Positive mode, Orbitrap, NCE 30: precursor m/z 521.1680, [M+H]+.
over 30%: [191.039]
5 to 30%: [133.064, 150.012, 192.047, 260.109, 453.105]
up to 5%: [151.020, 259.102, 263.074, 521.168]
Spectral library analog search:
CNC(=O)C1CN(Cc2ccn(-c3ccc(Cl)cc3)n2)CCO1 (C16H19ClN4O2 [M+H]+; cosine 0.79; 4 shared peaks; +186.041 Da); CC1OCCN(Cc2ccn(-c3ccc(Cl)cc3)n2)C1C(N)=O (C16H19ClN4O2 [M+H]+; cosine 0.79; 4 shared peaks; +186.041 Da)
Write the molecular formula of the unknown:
C27H28N4O3S2
Major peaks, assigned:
453.105 C22H21N4O3S2+, 259.102 C13H15N4S+, 191.039 C8H7N4S+
Precursor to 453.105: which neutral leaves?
C5H8
Can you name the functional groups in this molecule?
sulfone, thioether, benzene ring, pyridine
Deduced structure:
Cc1cc(OCc2nnc(SC3CCCC3)n2-c2cccnc2)ccc1-c1ccc(S(C)(=O)=O)cc1
